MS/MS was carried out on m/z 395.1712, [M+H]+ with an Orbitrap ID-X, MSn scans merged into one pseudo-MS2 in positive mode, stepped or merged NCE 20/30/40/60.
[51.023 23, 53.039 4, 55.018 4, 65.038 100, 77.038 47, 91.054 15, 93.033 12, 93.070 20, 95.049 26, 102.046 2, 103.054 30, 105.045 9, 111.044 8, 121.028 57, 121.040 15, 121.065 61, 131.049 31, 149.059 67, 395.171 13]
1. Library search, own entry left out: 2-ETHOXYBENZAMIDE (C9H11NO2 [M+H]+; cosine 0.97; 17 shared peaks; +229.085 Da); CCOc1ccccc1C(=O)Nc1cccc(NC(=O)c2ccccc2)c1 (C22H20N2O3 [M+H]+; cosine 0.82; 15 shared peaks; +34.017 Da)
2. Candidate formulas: C19H30ClF2O2P (-0.2 ppm), C21H22N4O4 (-0.5 ppm), C18H23FN4O5 (-3.4 ppm), C22H18N8 (-3.9 ppm); 58 CHNOPSFCl formulas within 5 ppm
3. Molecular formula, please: C21H22N4O4
4. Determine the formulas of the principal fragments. 149.059 C9H9O2+, 121.065 C8H9O+, 121.028 C7H5O2+, 77.038 C6H5+, 65.038 C5H5+
5. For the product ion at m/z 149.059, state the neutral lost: C12H14N4O2
6. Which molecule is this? 3-(1-(2-ethoxybenzoyl)piperidin-4-yl)pyrido[2,3-d]pyrimidine-2,4(1H,3H)-dione
7. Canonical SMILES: CCOc1ccccc1C(=O)N1CCC(n2c(=O)[nH]c3ncccc3c2=O)CC1
